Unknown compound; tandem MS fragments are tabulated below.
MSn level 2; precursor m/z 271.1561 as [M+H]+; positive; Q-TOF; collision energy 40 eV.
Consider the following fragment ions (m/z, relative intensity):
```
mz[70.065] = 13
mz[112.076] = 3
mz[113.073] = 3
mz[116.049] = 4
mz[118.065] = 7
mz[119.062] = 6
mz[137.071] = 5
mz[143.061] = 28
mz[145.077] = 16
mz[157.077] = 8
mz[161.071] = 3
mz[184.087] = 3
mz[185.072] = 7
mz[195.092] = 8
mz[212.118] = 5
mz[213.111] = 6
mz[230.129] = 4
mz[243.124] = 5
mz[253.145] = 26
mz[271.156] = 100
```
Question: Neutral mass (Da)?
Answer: 270.1481
Question: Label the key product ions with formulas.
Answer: 253.145 C15H17N4+, 243.124 C13H15N4O+, 212.118 C13H14N3+, 184.087 C11H10N3+, 145.077 C9H9N2+, 143.061 C9H7N2+, 119.062 C7H7N2+, 70.065 C4H8N+
Question: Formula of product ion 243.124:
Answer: C13H15N4O+
Question: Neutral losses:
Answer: H2O (water) to 253.145, C2H4 (ethylene) to 243.124
Question: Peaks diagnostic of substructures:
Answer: 70.065 = pyrrolinium (proline/pyrrolidine immonium)
Question: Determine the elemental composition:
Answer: C15H18N4O
Question: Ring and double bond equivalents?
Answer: 9
Question: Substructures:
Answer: alcohol, aniline nitrogen, benzene ring, pyrrolidine, pyrimidine
Question: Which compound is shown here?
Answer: (3S)-1-[2-methyl-6-(phenylamino)pyrimidin-4-yl]pyrrolidin-3-ol
Question: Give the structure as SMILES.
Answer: Cc1nc(Nc2ccccc2)cc(N2CCC(O)C2)n1
